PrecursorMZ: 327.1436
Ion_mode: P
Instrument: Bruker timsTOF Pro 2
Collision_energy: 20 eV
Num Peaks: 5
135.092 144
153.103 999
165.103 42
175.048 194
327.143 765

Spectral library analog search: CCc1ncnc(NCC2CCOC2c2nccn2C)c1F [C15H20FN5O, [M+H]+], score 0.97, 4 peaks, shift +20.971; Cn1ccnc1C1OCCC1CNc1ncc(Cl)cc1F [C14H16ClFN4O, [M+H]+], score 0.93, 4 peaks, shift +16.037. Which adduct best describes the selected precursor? [M+H]+. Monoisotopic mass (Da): 326.1354. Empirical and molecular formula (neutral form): C15H17F3N4O. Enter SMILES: FC(F)(F)c1cccnc1NCC1CCCOC1c1ccn[nH]1.
